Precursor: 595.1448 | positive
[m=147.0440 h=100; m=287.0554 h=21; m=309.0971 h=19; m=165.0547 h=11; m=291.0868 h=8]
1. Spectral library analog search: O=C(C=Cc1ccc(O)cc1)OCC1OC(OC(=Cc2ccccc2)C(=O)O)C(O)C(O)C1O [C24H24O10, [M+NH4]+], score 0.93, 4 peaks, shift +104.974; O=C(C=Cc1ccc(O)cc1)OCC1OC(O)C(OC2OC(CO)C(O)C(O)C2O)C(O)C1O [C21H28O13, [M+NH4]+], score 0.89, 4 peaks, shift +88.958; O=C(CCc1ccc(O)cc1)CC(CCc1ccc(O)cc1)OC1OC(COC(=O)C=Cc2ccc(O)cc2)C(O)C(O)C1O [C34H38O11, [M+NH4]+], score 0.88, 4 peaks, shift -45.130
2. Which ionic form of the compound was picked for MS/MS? [M+H]+
3. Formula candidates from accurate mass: C30H26O13 (+0.3 ppm), C19H25ClF6N8O3S (+2.1 ppm), C24H19F5N8O5 (-3.9 ppm); 468 CHNOPSFCl formulas within 5 ppm
4. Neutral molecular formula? C30H26O13
5. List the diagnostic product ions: 147.0440 = coumaroyl acylium
6. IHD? 18
7. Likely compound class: Phenylpropanoids and polyketides > Flavonoids > Flavonoid glycosides
8. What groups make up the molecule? ester; phenol; alcohol; glycoside; benzene ring
9. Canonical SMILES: O=C(C=Cc1ccc(O)cc1)OCC1OC(Oc2c(-c3ccc(O)cc3)oc3cc(O)cc(O)c3c2=O)C(O)C(O)C1O
10. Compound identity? Tiliroside
11. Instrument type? Orbitrap ID-X
12. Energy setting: NCE 15%
